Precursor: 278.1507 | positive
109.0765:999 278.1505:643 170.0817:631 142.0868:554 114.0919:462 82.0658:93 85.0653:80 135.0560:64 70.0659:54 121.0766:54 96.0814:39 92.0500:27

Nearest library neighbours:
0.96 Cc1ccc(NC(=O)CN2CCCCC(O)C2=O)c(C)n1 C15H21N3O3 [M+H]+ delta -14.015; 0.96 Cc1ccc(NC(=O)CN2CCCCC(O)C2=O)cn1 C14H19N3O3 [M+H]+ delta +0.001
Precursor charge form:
[M+H]+
Formula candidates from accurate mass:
C14H19N3O3 (+2.8 ppm), C12H24NO4P (-3.1 ppm), C12H21F2N3S (+3.6 ppm), C9H20ClN7O (+5.9 ppm), C14H22ClF2N (+9.2 ppm); 12 CHNOPSFCl formulas within 10 ppm
What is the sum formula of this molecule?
C14H19N3O3
Assign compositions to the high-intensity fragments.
170.0817 C8H12NO3+; 142.0868 C7H12NO2+; 114.0919 C6H12NO+; 109.0765 C6H9N2+; 82.0658 C5H8N+
Substructure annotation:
amide, lactam, alcohol, pyridine
What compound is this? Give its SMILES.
Cc1ncccc1NC(=O)CN1CCCCC(O)C1=O
Instrument:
Bruker timsTOF Pro 2
Which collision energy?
20/40/60 eV combined
